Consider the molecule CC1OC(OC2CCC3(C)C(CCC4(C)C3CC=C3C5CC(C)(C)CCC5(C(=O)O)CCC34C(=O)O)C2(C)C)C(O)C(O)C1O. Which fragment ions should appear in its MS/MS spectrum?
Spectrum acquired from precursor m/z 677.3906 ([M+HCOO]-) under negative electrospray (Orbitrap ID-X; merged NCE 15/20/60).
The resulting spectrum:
high (above 30% of base peak):
587.3931 [C35H55O7-]
mid (5-30%):
327.2137	631.3834 [C36H55O9-]
